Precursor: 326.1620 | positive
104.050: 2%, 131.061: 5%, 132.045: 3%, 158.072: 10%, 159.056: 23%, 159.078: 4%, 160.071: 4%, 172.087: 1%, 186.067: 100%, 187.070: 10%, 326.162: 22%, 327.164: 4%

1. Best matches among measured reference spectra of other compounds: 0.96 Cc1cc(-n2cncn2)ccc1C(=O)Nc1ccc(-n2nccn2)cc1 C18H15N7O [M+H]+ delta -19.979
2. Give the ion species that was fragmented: [M+H]+
3. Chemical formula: C17H19N5O2
4. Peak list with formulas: 186.067 C10H8N3O+; 158.072 C9H8N3+; 132.045 C8H6NO+
5. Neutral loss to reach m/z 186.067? C7H12N2O
6. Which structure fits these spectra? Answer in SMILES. Cc1cc(-n2cncn2)ccc1C(=O)N1CCCC2C(=O)NCC21
7. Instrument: Bruker timsTOF Pro 2
8. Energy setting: 40 eV
9. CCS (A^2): 191.0
